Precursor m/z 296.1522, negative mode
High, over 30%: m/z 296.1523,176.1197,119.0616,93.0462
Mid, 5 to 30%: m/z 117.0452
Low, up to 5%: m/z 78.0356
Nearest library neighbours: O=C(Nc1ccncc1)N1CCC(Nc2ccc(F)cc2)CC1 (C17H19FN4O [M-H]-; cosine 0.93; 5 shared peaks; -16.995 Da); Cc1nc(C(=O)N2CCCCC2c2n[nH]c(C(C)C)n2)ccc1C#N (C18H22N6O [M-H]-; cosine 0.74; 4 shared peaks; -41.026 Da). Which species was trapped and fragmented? [M-H]-. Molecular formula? C16H19N5O. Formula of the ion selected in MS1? C16H18N5O-. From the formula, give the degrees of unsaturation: 10. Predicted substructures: urea; pyridine; piperidine. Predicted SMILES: O=C(Nc1ccncc1)N1CCC(Nc2cccnc2)CC1. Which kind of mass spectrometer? Bruker timsTOF Pro 2. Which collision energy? 20/40/60 eV combined. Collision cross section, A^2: 178.8.
